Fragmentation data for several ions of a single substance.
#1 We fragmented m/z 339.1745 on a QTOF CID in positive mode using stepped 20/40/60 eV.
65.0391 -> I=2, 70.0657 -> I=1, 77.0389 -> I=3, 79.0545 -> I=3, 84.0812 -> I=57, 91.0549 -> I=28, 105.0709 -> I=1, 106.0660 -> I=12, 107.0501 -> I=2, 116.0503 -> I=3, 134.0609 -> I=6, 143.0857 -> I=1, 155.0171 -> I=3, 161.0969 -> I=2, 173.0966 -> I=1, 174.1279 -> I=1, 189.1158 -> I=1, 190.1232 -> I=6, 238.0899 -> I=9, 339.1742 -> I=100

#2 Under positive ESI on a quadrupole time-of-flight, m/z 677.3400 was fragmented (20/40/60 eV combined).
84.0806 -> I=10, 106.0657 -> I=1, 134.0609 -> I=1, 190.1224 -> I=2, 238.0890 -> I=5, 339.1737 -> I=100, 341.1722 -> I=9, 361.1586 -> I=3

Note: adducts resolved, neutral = 338.1672 from 339.1745 as [M+H]+, 338.1664 from 677.3400 as [2M+H]+.
Molecular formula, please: C17H26N2O3S
Label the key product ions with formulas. from the [M+H]+ precursor, 238.0899 C12H16NO2S+; 190.1232 C12H16NO+; 106.0660 C7H8N+; 91.0549 C7H7+; 84.0812 C5H10N+
Inferred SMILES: CC(C)CC(=O)NCc1cccc(S(=O)(=O)N2CCCCC2)c1
